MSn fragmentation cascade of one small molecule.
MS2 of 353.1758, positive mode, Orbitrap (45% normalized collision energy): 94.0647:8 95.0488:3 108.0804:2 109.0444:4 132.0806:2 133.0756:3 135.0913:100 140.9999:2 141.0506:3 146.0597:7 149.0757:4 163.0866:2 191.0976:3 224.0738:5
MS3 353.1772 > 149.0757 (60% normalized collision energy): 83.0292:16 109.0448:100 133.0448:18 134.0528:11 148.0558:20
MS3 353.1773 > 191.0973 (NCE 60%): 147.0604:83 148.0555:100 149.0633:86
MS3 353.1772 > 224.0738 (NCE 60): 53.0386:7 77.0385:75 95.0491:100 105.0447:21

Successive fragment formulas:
C20H22FN4O+ -(C10H12N4O)-> C10H10F+
C20H22FN4O+ -(C9H10N2O)-> C11H12FN2+
C20H22FN4O+ -(C6H13N2O)-> C14H9FN2+
{"adduct": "[M+H]+", "formula": "C20H21FN4O", "smiles": "Cc1ccc(F)cc1C1(c2noc(C3CCc4cnn(C)c4C3)n2)CC1"}
